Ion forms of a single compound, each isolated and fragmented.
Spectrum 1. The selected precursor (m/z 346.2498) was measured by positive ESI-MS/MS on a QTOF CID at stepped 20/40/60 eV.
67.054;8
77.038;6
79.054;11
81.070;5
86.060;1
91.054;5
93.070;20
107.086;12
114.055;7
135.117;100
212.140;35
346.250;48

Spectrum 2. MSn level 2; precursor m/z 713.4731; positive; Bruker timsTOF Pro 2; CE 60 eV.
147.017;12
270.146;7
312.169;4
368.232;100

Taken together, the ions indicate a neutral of 345.2425 from 346.2498 as [M+H]+; 345.2419 from 713.4731 as [2M+Na]+.
Molecular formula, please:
C20H31N3O2
What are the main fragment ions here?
from the [2M+Na]+ precursor, 368.232 C20H31N3NaO2+; 312.169 C16H23N3NaO2+; 147.017 C5H4N2NaO2+
Structural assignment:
CN(C(=O)CCc1nc(C(C)(C)C)no1)C1C2CC3CC(C2)CC1C3
